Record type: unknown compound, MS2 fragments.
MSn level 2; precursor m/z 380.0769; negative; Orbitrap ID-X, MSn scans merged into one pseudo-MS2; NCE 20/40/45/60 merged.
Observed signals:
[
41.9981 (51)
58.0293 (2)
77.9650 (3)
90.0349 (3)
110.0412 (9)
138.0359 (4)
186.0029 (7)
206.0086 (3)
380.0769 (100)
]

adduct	[M-H]-
formula	C18H17F2NO4S
smiles	O=C(CC1OCCc2ccccc21)NS(=O)(=O)Cc1cccc(F)c1F
